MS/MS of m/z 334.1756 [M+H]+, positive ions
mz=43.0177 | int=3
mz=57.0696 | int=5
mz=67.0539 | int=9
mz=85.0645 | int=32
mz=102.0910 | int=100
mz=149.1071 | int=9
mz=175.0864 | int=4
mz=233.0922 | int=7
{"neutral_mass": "333.1689", "formula": "C17H23N3O4", "diagnostic_ions": "57.0696 = butyl cation", "rdbe": "8", "smiles": "COC(=O)N1CCc2ccc(NC(=O)NC3CCOCC3)cc2C1", "instrument": "Orbitrap ID-X", "collision_energy": "NCE 30"}
